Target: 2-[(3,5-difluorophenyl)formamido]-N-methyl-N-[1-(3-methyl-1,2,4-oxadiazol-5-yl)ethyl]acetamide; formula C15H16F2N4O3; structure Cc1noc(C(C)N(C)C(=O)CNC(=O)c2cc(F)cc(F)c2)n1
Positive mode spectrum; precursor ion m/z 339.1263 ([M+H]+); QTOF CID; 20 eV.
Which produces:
127.036	2
141.016	54	C7H3F2O+
142.098	64	C6H12N3O+
170.042	100	C8H6F2NO+
198.037	71	C9H6F2NO2+
237.083	2	C12H11F2N2O+
339.126	5	C15H17F2N4O3+
CCS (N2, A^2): 171.9
